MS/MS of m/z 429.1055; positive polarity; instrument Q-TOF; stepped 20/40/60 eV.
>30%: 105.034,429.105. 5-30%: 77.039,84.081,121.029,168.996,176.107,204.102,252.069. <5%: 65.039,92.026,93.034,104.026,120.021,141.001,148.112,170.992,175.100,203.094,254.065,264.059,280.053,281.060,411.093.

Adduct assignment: [M+H]+. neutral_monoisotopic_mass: 428.0977. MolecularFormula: C20H20N4O3S2. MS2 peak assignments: 280.053 C15H10N3OS+; 252.069 C12H14NO3S+; 168.996 C7H5O3S+; 105.034 C7H5O+; 84.081 C5H10N+; 77.039 C6H5+. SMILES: O=C(Nc1nc(-c2ccccn2)cs1)c1cccc(S(=O)(=O)N2CCCCC2)c1.
